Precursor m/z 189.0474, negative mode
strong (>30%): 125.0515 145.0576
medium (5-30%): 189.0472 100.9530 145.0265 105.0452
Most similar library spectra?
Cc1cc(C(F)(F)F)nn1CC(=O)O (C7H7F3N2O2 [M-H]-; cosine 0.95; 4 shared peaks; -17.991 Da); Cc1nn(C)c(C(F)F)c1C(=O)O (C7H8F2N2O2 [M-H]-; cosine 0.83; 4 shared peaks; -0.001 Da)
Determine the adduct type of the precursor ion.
[M-H]-
Assigned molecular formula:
C7H8F2N2O2
Annotated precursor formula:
C7H7F2N2O2-
Identify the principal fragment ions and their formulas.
145.0576 C6H7F2N2-; 125.0515 C6H6FN2-; 105.0452 C6H5N2-
What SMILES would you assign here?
Cc1cc(C(F)F)nn1CC(=O)O
MS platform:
Orbitrap ID-X
Collision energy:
NCE 20%
